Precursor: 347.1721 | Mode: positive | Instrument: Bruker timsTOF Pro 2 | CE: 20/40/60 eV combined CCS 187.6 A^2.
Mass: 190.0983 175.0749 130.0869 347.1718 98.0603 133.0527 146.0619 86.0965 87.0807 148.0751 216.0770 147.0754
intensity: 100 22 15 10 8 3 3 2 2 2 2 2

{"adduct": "[M+H]+", "fragments": "190.0983 C10H12N3O+, 130.0869 C6H12NO2+, 98.0603 C5H8NO+", "formula": "C17H22N4O4", "rdbe": "9", "smiles": "COC(=O)NC(C(=O)Nc1cc(-c2ccccc2OC)n[nH]1)C(C)C"}
